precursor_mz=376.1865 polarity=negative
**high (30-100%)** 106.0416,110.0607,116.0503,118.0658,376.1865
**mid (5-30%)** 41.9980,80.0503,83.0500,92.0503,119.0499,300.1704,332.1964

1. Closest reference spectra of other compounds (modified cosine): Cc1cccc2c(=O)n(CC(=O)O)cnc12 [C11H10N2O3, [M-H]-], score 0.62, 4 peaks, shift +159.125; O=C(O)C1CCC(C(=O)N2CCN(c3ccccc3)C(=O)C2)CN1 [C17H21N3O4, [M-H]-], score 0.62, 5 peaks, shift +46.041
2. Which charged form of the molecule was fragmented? [M-H]-
3. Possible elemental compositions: C15H31F3NO4P (-1.3 ppm), C19H27N3O5 (-3.4 ppm), C15H23N9O3 (+3.7 ppm), C22H29ClFNO (+4.3 ppm), C15H31N5O2S2 (+4.9 ppm); 31 CHNOPSFCl formulas within 5 ppm
4. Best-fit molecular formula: C19H27N3O5
5. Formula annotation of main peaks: 118.0658 C8H8N-; 116.0503 C8H6N-; 110.0607 C6H8NO-
6. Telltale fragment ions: 41.9980 = cyanate
7. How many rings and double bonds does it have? 8
8. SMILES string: COc1cc(C(=O)O)ccc1CCNC(=O)C1CCN(C(=O)N(C)C)CC1
9. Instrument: Orbitrap ID-X, MSn scans merged into one pseudo-MS2
10. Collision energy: stepped or merged NCE 20/30/40/45/60
